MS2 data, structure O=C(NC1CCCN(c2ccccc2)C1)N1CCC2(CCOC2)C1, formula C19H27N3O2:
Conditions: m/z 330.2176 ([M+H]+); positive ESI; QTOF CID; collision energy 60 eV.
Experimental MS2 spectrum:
S, above 30% of base peak: 77.039; 104.050; 118.065; 130.065; 132.081; 158.097; 160.112 | M, 5-30%: 79.054; 81.070; 91.054; 106.065; 117.058
